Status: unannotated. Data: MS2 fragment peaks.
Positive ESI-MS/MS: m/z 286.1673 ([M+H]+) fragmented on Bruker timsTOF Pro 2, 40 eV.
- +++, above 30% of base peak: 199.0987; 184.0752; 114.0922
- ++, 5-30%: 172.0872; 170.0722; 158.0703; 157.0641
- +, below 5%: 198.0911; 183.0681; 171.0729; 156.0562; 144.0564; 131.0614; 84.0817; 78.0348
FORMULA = C15H19N5O
SMILES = CN(CCN1CCOCC1)c1nc2ccccn2c1C#N
